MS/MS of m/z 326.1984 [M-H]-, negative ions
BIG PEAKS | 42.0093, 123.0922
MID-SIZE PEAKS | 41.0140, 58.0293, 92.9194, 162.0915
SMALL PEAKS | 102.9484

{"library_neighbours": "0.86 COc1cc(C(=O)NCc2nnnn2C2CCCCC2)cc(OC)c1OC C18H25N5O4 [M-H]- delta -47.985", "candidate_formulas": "C14H30FNO6 (-0.1 ppm), C18H25N5O (-0.7 ppm), C13H25F4N5 (+3.3 ppm), C17H29NO5 (+3.4 ppm), C15H26FN5O2 (-4.2 ppm); 9 CHNOPSFCl formulas within 5 ppm", "formula": "C18H25N5O", "fragments": "58.0293 C2H4NO-", "smiles": "O=C(CCCc1ccccc1)NCc1nnnn1C1CCCCC1", "instrument": "Orbitrap ID-X", "collision_energy": "NCE 60%"}
